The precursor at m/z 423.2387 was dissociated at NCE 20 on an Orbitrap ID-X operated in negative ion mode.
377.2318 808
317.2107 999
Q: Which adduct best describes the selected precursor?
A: [M+HCOO]-
Q: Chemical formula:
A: C22H34O5
Q: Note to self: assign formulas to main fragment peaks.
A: 377.2318 C22H33O5-; 317.2107 C20H29O3-
Q: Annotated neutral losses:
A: CH2O2 (formic acid from the adduct) to 377.2318
Q: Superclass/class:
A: Lipids and lipid-like molecules > Prenol lipids > Diterpenoids
Q: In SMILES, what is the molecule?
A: O=C(C)OC1C(=O)C(C)=C(CCC(C)CC(=O)O)C2(C)CCCC(C)(C)C12
